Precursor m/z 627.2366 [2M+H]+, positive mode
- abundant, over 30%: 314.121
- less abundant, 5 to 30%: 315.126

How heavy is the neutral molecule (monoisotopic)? 313.1136. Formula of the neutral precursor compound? C18H19NO2S. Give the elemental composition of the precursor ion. C36H39N2O4S2+. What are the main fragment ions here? 314.121 C18H20NO2S+. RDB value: 10. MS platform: Bruker timsTOF Pro 2. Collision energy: 20 eV. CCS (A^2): 243.9.
